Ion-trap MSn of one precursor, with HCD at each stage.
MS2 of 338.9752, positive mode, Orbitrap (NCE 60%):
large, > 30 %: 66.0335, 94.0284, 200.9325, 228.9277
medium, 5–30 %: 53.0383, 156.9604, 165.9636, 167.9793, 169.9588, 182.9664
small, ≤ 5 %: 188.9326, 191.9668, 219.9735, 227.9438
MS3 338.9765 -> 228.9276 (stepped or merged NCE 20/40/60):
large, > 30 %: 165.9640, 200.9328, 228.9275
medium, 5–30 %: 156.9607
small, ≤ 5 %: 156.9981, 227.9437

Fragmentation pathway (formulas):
C14H9Cl2N2O2S+ -(C5H6N2O)-> C9H3Cl2OS+
{"adduct": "[M+H]+", "formula": "C14H8Cl2N2O2S", "smiles": "O=C(NN=Cc1ccoc1)c1sc2cccc(Cl)c2c1Cl", "name": "3,4-dichloro-N'-(3-furylmethylene)-1-benzothiophene-2-carbohydrazide"}
